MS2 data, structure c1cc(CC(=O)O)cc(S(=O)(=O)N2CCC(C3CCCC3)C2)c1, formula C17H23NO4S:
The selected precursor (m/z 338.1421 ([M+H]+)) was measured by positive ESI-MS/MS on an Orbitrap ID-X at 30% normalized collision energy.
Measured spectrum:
High [over 30%]: 138.1277 [C9H16N+],81.0698 [C6H9+]. Mid [5 to 30%]: 71.0729 [C4H9N+],338.1423 [C17H24NO4S+],228.0328 [C9H10NO4S+],107.0491 [C7H7O+],235.0275,217.0169.
